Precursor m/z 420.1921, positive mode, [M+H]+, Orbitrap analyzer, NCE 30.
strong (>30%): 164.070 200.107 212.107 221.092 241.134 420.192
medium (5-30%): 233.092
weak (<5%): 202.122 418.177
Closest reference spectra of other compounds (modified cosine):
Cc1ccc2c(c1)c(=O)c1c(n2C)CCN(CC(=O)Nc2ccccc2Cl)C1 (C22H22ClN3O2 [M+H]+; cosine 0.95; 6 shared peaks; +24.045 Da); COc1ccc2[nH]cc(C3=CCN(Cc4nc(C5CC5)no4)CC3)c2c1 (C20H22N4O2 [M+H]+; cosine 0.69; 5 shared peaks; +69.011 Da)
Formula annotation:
C24H25N3O4
Which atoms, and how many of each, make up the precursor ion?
C24H26N3O4+
Top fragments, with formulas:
241.134 C15H17N2O+; 233.092 C12H13N2O3+; 221.092 C11H13N2O3+; 212.107 C14H14NO+; 202.122 C13H16NO+; 200.107 C13H14NO+; 164.070 C9H10NO2+
What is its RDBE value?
14
Which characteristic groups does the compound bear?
amide; tertiary amine; benzene ring; pyridine
Output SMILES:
Cc1cc(C)c2[nH]c3c(c(=O)c2c1)CN(CC(=O)Nc1ccc2c(c1)OCCO2)CC3
